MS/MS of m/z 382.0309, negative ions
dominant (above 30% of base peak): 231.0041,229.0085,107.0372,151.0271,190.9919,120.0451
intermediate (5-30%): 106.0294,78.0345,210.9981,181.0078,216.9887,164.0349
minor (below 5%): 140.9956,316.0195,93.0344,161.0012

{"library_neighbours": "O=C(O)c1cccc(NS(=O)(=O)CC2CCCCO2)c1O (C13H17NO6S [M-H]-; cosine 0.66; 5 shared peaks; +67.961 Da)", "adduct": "[M-H]-", "formula": "C15H8F7NO3", "precursor_ion": "C15H7F7NO3-", "fragments": "231.0041 C8H2F7-; 210.9981 C8HF6-; 181.0078 C7H2F5-; 151.0271 C7H5NO3-; 120.0451 C7H6NO-; 107.0372 C6H5NO-; 106.0294 C6H4NO-; 78.0345 C5H4N-", "groups": "carboxylic acid; phenol; aniline nitrogen; benzene ring; trifluoromethyl; aryl fluoride", "smiles": "Fc1c(F)c(C(F)(F)F)c(F)c(F)c1CNc1ccc(O)c(C(=O)O)c1", "name": "Nelonemdaz", "instrument": "Orbitrap ID-X", "collision_energy": "NCE 60%"}
